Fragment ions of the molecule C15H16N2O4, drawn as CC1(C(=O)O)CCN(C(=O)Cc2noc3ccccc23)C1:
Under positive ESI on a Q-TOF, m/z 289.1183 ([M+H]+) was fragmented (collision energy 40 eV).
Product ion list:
strong (>30%): 84.0822 132.0459
medium (5-30%): 77.0404 102.0353 104.0505 105.0350 112.0762 130.0873
weak (<5%): 82.0663 130.0406 243.1139
Collision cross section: 165.5
